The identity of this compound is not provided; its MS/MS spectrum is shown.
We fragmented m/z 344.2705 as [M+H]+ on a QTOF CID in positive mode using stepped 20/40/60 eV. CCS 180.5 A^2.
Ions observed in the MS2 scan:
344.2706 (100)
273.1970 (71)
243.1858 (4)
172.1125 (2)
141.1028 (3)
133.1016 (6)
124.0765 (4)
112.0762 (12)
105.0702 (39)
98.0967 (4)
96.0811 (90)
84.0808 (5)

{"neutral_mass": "343.2624", "precursor_ion": "C21H34N3O+", "fragments": "273.1970 C17H25N2O+; 133.1016 C10H13+; 112.0762 C6H10NO+; 105.0702 C8H9+; 96.0811 C6H10N+", "neutral_losses": "C4H9N (pyrrolidine) to 273.1970", "diagnostic_ions": "84.0808 = tetrahydropyridinium (piperidine type)", "formula": "C21H33N3O", "rdbe": "7", "groups": "amide; tertiary amine; benzene ring; piperidine; pyrrolidine", "smiles": "Cc1ccccc1CC(C)NC(=O)CN1CCCC(N2CCCC2)C1", "name": "N-[1-(2-methylphenyl)propan-2-yl]-2-[3-(pyrrolidin-1-yl)piperidin-1-yl]acetamide"}
